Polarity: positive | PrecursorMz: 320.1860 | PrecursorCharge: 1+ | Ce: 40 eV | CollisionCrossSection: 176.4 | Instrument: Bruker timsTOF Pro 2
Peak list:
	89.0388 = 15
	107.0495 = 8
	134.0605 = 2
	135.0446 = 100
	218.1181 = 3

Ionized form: [M+H]+. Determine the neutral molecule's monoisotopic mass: 319.1784. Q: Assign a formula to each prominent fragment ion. 135.0446 C8H7O2+; 107.0495 C7H7O+; 89.0388 C7H5+. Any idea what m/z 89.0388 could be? C7H5+. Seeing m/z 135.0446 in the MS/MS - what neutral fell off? C10H19NO2. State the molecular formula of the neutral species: C18H25NO4. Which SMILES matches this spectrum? O=C(c1cccc(CO)c1)N1CCC(OCC2CCCO2)CC1. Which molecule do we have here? (3-{4-[(oxolan-2-yl)methoxy]piperidine-1-carbonyl}phenyl)methanol.
